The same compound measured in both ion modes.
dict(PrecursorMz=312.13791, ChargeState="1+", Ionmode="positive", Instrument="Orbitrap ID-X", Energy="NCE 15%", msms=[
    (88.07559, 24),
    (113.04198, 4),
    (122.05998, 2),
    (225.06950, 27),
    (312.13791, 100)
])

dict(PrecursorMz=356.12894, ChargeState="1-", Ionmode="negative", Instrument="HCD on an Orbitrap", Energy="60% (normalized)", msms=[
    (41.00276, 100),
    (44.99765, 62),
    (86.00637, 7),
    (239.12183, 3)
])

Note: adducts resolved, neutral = 311.1306 from 312.13791 as [M+H]+; 311.1307 from 356.12894 as [M+HCOO]-.
FORMULA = C14H21N3O3S
FRAGMENTS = from the [M+HCOO]- precursor, 41.00276 C2HO-
SMILES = O=C(NCC1(N2CCOCC2)CCSCC1)c1ccno1
